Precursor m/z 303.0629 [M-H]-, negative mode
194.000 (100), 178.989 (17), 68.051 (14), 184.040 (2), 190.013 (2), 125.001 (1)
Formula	C12H12ClF3N4
Precursor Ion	C12H11ClF3N4-
Fragments	194.000 C7H4ClF3N-, 178.989 C7H3ClF3-
Smiles	CCn1nncc1CNc1ccc(Cl)c(C(F)(F)F)c1
Instrument	Bruker timsTOF Pro 2
Collision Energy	40 eV
Ccs	161.7
